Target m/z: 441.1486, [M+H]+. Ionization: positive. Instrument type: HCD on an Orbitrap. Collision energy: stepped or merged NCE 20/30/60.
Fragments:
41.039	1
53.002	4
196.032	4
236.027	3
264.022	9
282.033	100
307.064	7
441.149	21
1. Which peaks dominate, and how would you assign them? 307.064 C15H13ClFN2O2+, 264.022 C13H8ClFNO2+, 196.032 C10H8ClFN+, 53.002 C3HO+
2. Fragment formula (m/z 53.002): C3HO+
3. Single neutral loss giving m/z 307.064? C8H10N2
4. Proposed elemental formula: C23H22ClFN4O2
5. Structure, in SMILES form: Cc1ccncc1N1CCN(C(=O)c2cn(C3CC3)c3cc(Cl)c(F)cc3c2=O)CC1
